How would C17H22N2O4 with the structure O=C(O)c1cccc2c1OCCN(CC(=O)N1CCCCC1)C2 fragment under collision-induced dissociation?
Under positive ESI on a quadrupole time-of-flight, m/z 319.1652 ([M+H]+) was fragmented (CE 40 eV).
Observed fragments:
Abundant, over 30%: 206.082 [C11H12NO3+]
Less abundant, 5 to 30%: 133.029 [C8H5O2+] / 135.045 [C8H7O2+] / 161.060 [C10H9O2+]
Low abundance, up to 5%: 98.097 [C6H12N+] / 105.070 [C8H9+] / 147.045 [C9H7O2+]
Ion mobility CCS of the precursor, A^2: 177.2
